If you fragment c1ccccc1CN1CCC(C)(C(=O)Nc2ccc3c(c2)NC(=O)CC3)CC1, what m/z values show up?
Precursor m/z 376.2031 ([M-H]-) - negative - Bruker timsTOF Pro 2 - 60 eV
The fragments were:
- 119.059 21
- 161.072 34
- 162.077 27
- 187.051 100
CCS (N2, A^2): 229.2
